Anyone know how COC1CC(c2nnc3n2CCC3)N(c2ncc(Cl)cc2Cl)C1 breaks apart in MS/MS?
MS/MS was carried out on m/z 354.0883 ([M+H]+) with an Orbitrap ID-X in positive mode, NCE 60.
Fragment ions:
110.071   15.9 = C5H8N3+ / 142.053   5.6 = C9H6N2+ /
151.018   2.7 / 177.021   7.5 = C9H6ClN2+ /
178.029   17.6 / 185.987   9.6 = C8H6Cl2N+ /
212.998   100.0 = C9H7Cl2N2+
